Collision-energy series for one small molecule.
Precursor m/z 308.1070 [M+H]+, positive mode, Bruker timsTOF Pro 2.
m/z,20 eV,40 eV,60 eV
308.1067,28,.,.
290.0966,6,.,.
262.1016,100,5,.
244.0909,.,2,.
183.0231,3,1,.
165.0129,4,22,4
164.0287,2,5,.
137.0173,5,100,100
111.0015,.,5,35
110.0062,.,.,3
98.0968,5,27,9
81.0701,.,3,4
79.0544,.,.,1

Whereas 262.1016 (C13H16N3OS+) is the most intense fragment under gentle conditions, 137.0173 (C6H5N2S+) prevails under harsh ones.
{"fragments": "262.1016 C13H16N3OS+; 165.0129 C7H5N2OS+; 137.0173 C6H5N2S+; 98.0968 C6H12N+", "formula": "C14H17N3O3S", "smiles": "O=C(Cc1cn2ccsc2n1)NC1(C(=O)O)CCCCC1", "name": "1-(2-{imidazo[2,1-b][1,3]thiazol-6-yl}acetamido)cyclohexane-1-carboxylic acid"}
